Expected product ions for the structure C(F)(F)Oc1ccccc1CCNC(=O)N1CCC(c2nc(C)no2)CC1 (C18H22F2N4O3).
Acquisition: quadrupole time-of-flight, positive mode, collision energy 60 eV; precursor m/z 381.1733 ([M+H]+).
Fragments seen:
69.046 49
82.066 62
83.025 35
84.082 88
94.066 100
95.050 35
112.077 41
151.087 44
Ion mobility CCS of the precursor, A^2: 181.6
